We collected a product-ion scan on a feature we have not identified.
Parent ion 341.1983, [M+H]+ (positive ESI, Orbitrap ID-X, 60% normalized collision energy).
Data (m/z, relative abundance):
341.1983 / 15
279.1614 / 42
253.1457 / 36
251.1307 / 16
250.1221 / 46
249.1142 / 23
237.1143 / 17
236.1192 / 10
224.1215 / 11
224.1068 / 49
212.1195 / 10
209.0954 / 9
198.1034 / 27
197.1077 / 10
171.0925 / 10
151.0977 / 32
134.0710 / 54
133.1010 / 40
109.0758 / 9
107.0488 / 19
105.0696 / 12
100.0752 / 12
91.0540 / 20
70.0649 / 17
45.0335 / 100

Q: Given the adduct [M+H]+, what is the neutral mass? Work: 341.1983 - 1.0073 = 340.1910 Da.
18 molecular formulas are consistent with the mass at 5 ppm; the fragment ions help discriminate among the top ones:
C16H25FN4O3 -0.1 ppm, 86%
C17H29N2O3P -1.6 ppm, 65%
C10H26FN8O2P +2.9 ppm, 65%
C19H24N4O2 +3.2 ppm, 95%
C9H22F2N10O2 +4.4 ppm, 70%
best_formula=C19H24N4O2 ppm_error=+3.2 rdbe=10
Interpreting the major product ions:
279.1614 C17H19N4+, loss of C2H6O2
253.1457 C15H17N4+, loss of C4H8O2
249.1142 C15H13N4+, loss of C4H12O2
237.1143 C14H13N4+, loss of C5H12O2
236.1192 C15H14N3+, loss of C4H11NO2
70.0649 C4H8N+, loss of C15H17N3O2
45.0335 C2H5O+, loss of C17H20N4O
The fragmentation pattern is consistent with CCc1nn2c(NCCOCCO)cc(C)nc2c1-c1ccccc1, formula C19H24N4O2.
